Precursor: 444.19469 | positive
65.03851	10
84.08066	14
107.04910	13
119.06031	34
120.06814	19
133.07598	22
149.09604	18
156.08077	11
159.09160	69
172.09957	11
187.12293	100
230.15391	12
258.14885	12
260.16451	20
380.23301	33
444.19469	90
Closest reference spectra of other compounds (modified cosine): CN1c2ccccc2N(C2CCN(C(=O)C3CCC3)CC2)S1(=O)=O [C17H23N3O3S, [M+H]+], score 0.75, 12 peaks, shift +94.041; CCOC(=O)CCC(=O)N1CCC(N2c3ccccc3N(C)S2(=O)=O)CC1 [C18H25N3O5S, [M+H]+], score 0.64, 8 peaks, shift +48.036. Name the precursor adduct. [M+H]+. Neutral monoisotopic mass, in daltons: 443.1879. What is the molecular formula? C23H29N3O4S. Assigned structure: CC(C)c1ccc(OCC(=O)N2CCC(N3c4ccccc4N(C)S3(=O)=O)CC2)cc1. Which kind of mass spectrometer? Orbitrap ID-X, MSn scans merged into one pseudo-MS2. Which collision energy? NCE 20/30/40/60 merged.
